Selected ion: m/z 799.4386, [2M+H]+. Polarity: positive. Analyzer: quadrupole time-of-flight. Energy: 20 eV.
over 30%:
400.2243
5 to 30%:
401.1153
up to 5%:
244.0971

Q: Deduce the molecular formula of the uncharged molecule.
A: C22H29N3O4
Q: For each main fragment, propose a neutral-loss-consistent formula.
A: 400.2243 C22H30N3O4+
Q: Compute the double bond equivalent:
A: 10
Q: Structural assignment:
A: c12cc(C(=O)N3CCN(C(=O)C(C)C)CC3)[nH]c1c1c(cc2OCC)CC(C)O1
